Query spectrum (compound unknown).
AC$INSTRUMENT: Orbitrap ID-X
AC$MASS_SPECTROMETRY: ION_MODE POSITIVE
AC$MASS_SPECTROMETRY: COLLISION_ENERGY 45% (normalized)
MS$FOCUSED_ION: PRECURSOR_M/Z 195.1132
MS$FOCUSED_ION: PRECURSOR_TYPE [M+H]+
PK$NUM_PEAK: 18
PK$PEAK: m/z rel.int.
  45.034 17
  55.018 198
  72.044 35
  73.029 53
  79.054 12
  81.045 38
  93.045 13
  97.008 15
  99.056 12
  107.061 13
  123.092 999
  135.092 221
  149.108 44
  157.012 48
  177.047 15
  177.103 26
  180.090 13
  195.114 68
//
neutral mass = 194.1055
precursor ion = C10H15N2O2+
formula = C10H14N2O2
groups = carboxylic acid, pyrazole
smiles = C(=O)(O)CCn1ncc2c1CCCC2
